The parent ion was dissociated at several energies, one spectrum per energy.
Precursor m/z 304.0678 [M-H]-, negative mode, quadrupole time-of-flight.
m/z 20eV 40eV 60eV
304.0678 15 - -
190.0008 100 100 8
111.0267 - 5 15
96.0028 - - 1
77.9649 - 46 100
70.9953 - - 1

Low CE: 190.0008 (C6H8NO2S2-) most intense. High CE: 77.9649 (NO2S-) most intense.
1. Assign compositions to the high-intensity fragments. 190.0008 C6H8NO2S2-, 111.0267 C6H7S-, 77.9649 NO2S-
2. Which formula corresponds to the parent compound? C12H19NO4S2
3. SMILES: Cc1cc(S(=O)(=O)NCC(C(=O)O)C(C)C)sc1C
